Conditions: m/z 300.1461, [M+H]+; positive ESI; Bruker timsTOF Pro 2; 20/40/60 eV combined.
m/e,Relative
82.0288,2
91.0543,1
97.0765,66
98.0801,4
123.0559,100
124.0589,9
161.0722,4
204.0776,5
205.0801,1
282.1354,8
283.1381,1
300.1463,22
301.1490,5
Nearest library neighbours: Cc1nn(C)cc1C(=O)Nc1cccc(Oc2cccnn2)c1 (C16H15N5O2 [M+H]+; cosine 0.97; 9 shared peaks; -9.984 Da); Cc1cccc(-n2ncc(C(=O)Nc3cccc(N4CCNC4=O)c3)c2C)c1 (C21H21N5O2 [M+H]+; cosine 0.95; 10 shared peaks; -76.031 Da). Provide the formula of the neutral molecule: C15H17N5O2. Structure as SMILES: Cc1c(C(=O)Nc2cccc(N3CCNC3=O)c2)cnn1C.
